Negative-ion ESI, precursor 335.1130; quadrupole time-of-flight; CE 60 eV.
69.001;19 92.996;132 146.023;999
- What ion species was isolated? [M-H]-
- Formula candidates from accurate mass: C16H15F3N4O (+1.4 ppm), C8H19F3N6O3S (+3.4 ppm), C13H19F3N4OS (-8.6 ppm), C16H20F4OS (+9.5 ppm); 70 CHNOPSFCl formulas within 10 ppm
- Assigned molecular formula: C16H15F3N4O
- Peak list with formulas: 146.023 C6H3F3N-
- What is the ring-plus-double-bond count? 10
- Structure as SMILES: c1(N2CCC(NC(=O)c3cccnc3C(F)(F)F)C2)ccccn1
